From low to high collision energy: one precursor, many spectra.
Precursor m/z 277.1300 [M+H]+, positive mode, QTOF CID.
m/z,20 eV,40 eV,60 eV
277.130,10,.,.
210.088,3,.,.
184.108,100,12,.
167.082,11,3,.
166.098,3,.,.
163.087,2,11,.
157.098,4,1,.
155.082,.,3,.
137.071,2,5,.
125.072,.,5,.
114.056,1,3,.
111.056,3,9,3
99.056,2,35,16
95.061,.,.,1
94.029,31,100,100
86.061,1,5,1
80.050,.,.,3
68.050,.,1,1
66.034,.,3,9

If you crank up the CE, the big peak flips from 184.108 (C8H14N3O2+) to 94.029 (C5H4NO+).
Fragments	184.108 C8H14N3O2+, 167.082 C8H11N2O2+, 163.087 C9H11N2O+, 99.056 C4H7N2O+, 94.029 C5H4NO+
Formula	C13H16N4O3
Smiles	Cn1cc(OC2COCC2NC(=O)c2ccc[nH]2)cn1
